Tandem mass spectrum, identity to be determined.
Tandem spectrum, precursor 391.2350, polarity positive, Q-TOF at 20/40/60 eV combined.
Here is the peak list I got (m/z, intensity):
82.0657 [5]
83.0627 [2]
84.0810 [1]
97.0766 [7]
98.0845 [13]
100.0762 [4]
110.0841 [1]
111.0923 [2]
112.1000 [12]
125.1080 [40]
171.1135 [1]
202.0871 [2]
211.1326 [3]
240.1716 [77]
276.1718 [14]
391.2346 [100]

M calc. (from [M+H]+): 391.2350 - 1.0073 = 390.2277 Da
Q: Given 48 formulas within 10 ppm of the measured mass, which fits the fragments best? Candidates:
C13H30N10O2S +0.9 ppm, 98%
C20H30N4O4 +2.6 ppm, 99%
C14H31N8O3P +5.3 ppm, 98%
Since C20H30N4O4 explains more fragment intensity than any rival, it was chosen (+2.6 ppm, RDBE 8).
Reading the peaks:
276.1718 C15H22N3O2+, loss of C5H9NO2
240.1716 C12H22N3O2+, loss of C8H9NO2
125.1080 C7H13N2+, loss of C13H18N2O4
112.1000 C6H12N2+, loss of C14H19N2O4
98.0845 C5H10N2+, loss of C15H21N2O4
Annotated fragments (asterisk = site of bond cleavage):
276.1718 *CN1CCN(C(C)C(=O)Nc2ccc(OC)cc2)CC1
240.1716 *C(C)N1CCN(CC(=O)N2CCOCC2)CC1
125.1080 *CN1CCN(C(*)C)CC1
112.1000 *C(C)N1CCN(*)CC1
All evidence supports C20H30N4O4 with the connectivity COc1ccc(NC(=O)C(C)N2CCN(CC(=O)N3CCOCC3)CC2)cc1.
